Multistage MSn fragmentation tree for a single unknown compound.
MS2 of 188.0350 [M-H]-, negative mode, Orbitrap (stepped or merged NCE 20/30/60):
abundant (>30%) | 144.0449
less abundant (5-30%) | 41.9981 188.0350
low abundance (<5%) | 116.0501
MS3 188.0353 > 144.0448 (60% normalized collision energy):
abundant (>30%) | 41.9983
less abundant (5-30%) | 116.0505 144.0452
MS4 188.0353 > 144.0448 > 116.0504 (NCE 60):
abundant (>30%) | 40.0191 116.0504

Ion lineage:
C10H6NO3- -(CO2)-> C9H6NO- -(CO)-> C8H6N-
1. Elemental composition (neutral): C10H7NO3
2. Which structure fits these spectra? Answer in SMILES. O=C(O)c1c[nH]c(=O)c2ccccc12
